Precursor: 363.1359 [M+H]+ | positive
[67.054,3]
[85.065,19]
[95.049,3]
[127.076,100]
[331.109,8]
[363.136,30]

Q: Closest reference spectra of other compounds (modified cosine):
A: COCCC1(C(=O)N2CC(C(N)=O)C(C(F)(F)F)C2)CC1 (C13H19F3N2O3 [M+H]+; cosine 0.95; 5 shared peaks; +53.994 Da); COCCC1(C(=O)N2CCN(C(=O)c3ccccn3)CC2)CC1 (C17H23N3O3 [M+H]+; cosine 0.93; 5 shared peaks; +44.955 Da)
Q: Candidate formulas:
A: C16H21F3N2O2S (+2.9 ppm), C13H20ClF5N4 (-2.9 ppm), C21H19ClN4 (-3.3 ppm), C13H22N4O6S (+7.2 ppm); 103 CHNOPSFCl formulas within 10 ppm
Q: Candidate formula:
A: C16H21F3N2O2S
Q: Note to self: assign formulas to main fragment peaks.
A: 331.109 C15H18F3N2OS+; 127.076 C7H11O2+; 85.065 C5H9O+
Q: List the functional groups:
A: amide, methoxy, piperidine, thiazole, trifluoromethyl
Q: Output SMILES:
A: COCCC1(C(=O)N2CCC(c3nc(C(F)(F)F)cs3)CC2)CC1
Q: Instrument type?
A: Bruker timsTOF Pro 2
Q: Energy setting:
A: 20 eV
Q: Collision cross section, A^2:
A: 179.1
